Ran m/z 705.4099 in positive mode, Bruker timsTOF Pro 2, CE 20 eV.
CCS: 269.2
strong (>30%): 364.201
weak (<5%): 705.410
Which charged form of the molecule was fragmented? [2M+Na]+
Empirical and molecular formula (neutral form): C20H27N3O2
Ion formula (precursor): C40H54N6NaO4+
Determine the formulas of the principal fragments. 364.201 C20H27N3NaO2+
